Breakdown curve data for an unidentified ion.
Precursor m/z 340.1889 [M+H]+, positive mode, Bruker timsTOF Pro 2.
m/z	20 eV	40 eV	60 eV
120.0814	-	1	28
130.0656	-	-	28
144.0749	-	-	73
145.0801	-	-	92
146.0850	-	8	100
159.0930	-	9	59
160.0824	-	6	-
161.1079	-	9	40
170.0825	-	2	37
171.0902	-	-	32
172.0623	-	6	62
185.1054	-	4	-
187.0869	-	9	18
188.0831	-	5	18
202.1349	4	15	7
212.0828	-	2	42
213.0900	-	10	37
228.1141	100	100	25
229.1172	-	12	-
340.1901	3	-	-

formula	C17H21N7O
smiles	Cc1cc(C)cc(-n2nc(C)cc2NC(=O)NC(C)c2nc[nH]n2)c1
name	3-[1-(3,5-dimethylphenyl)-3-methyl-1H-pyrazol-5-yl]-1-[1-(1H-1,2,4-triazol-3-yl)ethyl]urea
